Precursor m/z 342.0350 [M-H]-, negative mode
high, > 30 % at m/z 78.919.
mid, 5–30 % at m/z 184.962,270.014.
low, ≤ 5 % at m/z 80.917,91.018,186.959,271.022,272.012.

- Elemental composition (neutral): C14H18BrNO4
- Diagnostic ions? 78.919 = bromide
- SMILES: COc1cc(C(=O)N(CCC(=O)O)C(C)C)ccc1Br
- So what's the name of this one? 3-[1-(4-bromo-3-methoxyphenyl)-N-(propan-2-yl)formamido]propanoic acid
- Instrument: Bruker timsTOF Pro 2
- Energy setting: 40 eV
- CCS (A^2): 171.6
